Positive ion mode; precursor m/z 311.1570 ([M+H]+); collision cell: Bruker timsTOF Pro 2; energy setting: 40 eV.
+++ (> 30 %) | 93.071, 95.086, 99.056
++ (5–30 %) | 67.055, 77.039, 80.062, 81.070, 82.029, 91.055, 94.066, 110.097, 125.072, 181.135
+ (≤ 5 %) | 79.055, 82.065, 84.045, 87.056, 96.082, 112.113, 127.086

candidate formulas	C18H24ClFO (-0.8 ppm), C16H20F2N2O2 (+1.4 ppm), C15H25ClF2O2 (-4.5 ppm), C13H27ClN2O2S (+5.0 ppm); 27 CHNOPSFCl formulas within 10 ppm
formula	C16H20F2N2O2
fragments	99.056 C4H7N2O+; 95.086 C7H11+; 91.055 C7H7+; 77.039 C6H5+; 67.055 C5H7+
groups	urea, benzene ring, aryl fluoride
smiles	O=C(NCCOc1ccc(F)cc1F)N1CC(CC2CC2)C1
